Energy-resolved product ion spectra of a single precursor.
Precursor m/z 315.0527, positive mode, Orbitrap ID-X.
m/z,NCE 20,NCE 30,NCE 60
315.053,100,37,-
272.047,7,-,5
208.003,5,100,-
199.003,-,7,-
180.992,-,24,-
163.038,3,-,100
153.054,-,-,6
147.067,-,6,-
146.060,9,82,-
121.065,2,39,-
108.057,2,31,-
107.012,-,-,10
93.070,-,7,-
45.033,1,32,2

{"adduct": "[M+H]+", "formula": "C16H11ClN2O3", "smiles": "Clc1cccc(-c2nnc(-c3ccc4c(c3)OCCO4)o2)c1"}
